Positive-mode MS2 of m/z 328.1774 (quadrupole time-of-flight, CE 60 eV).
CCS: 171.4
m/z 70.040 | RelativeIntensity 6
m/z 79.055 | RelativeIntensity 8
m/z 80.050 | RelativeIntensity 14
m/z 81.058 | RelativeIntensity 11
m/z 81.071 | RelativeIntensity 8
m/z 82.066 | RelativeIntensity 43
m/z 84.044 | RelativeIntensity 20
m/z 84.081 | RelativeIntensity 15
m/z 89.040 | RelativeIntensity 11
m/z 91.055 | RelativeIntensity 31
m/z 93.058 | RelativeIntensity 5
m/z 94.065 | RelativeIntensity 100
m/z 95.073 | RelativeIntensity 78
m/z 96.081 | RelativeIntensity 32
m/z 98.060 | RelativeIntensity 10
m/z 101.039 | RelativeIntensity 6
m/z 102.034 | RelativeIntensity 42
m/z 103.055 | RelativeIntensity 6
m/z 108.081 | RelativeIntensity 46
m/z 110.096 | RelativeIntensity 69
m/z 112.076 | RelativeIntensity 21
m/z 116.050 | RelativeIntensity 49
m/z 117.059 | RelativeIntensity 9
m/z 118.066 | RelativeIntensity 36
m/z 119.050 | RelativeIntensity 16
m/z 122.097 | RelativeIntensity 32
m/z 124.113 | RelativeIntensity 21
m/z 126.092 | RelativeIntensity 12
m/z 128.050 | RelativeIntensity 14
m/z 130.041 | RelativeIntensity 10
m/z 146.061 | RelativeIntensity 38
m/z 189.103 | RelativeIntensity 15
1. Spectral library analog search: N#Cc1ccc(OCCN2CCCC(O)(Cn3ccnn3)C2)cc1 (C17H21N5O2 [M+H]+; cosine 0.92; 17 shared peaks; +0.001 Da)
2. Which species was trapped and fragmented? [M+H]+
3. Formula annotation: C17H21N5O2
4. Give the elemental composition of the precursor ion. C17H22N5O2+
5. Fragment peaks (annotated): 146.061 C9H8NO+, 116.050 C8H6N+, 110.096 C7H12N+, 108.081 C7H10N+, 102.034 C7H4N+, 95.073 C6H9N+, 94.065 C6H8N+, 82.066 C5H8N+
6. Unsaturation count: 10
7. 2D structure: c1cnnn1CC1(O)CCCN(CCOc2cccc(C#N)c2)C1
